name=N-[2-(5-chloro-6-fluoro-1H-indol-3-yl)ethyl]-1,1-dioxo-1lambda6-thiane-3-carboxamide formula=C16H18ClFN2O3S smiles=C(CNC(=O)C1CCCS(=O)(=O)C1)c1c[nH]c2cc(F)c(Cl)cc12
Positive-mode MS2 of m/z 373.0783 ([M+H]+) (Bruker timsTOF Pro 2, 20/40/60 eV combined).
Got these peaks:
94.042: 2 / 97.011: 2 / 133.037: 7 / 135.049: 2 = C5H11O2S+ / 143.017: 9 / 160.056: 3 = C10H7FN+ / 161.027: 9 / 161.064: 74 / 178.054: 4 = C6H12NO3S+ / 196.033: 100 = C10H8ClFN+ / 213.059: 3 = C10H11ClFN2+ / 373.079: 44 = C16H19ClFN2O3S+
CCS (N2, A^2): 178.9
